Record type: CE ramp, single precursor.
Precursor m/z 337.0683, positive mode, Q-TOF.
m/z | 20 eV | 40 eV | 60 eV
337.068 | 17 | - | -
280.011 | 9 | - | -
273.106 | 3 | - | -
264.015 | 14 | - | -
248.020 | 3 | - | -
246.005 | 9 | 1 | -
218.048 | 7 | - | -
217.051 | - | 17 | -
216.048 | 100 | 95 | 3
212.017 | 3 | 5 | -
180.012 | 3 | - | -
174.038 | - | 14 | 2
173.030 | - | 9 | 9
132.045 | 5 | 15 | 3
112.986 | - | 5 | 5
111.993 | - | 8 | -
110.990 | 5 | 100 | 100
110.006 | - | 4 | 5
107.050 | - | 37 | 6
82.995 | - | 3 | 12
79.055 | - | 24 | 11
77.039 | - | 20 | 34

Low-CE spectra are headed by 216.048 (C12H10NOS+); high-CE spectra are headed by 110.990 (C5H3OS+).
- What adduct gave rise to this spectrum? [M+H]+
- Fragmentation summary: 264.015 C12H10NO2S2+; 216.048 C12H10NOS+; 174.038 C10H8NS+; 132.045 C8H6NO+; 110.990 C5H3OS+; 82.995 C4H3S+; 77.039 C6H5+
- So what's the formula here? C15H16N2O3S2
- In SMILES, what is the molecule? c1(NC(=O)c2ccsc2)cccc(S(=O)(=O)NC2CC2)c1C
